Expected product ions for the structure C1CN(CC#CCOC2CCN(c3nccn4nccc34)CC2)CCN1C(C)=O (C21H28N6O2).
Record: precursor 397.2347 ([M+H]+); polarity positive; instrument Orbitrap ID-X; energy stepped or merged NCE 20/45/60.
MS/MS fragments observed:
strong (>30%): 397.2339 [C21H29N6O2+] 147.0664 [C7H7N4+] 201.1133 [C11H13N4+]
medium (5-30%): 173.0823 [C9H9N4+]
weak (<5%): 137.1072 [C8H13N2+] 67.0541 [C5H7+] 146.0713 [C8H8N3+] 120.0556 [C6H6N3+]
